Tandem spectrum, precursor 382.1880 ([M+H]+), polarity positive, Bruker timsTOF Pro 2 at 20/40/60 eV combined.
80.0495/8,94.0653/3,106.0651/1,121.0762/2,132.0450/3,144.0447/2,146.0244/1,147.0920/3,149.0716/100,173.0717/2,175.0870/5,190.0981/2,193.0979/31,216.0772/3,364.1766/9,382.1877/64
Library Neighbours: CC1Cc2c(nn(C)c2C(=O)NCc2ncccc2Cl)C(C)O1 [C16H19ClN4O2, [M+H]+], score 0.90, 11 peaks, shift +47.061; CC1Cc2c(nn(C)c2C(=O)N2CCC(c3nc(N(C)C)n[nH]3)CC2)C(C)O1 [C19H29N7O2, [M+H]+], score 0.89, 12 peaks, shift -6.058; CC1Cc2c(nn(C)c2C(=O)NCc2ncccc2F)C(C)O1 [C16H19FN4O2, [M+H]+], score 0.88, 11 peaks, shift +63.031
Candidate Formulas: C12H25ClFN9O2 (+0.9 ppm), C20H23N5O3 (+1.7 ppm), C18H25F2N5S (+2.2 ppm); 60 CHNOPSFCl formulas within 10 ppm
Formula: C20H23N5O3
Fragments: 364.1766 C20H22N5O2+; 193.0979 C10H13N2O2+; 149.0716 C8H9N2O+
Smiles: n1(C)nc2c(c1C(=O)NCc1nc3ccccc3c(=O)n1C)CC(C)OC2C
